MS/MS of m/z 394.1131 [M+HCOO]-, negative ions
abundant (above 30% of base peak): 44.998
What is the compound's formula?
C16H14F3N5O
Structure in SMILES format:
Cc1cc(N2CC(Oc3ccnc(C(F)(F)F)c3)C2)n2nccc2n1
Instrument:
Orbitrap ID-X
Energy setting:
NCE 20%
